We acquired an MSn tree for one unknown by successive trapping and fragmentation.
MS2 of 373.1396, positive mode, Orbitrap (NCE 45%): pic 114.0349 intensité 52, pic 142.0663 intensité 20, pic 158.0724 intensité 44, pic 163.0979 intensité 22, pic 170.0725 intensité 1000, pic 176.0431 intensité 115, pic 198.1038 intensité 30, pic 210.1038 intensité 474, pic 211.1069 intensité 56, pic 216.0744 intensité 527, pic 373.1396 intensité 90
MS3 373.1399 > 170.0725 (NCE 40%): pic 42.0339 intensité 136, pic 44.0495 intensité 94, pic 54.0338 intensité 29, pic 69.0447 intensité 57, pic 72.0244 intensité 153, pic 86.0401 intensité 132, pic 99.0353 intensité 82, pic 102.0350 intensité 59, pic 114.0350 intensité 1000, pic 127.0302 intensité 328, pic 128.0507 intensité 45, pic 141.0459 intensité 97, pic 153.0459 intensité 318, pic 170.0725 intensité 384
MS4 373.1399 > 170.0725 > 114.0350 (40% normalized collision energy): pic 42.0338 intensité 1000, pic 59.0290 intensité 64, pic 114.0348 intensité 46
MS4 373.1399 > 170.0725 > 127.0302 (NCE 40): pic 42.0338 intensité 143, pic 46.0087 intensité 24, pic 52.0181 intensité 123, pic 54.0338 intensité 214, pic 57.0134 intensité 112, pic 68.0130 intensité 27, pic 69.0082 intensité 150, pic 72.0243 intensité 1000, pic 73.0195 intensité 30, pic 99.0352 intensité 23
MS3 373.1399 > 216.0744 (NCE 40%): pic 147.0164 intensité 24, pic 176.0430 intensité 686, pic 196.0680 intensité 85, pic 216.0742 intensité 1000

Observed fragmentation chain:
C15H17F4N6O+ -(C8H8F3N3)-> C7H9FN3O+ -(C2H4N2)-> C5H5FNO+
C15H17F4N6O+ -(C8H8F3N3)-> C7H9FN3O+ -(C2H5N)-> C5H4FN2O+
C15H17F4N6O+ -(C6H8FN3O)-> C9H9F3N3+
1. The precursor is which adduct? [M+H]+
2. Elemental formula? C15H16F4N6O
3. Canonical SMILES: Cc1nc(N(C)CC2CN(c3cc(C(F)(F)F)ncn3)C2)[nH]c(=O)c1F
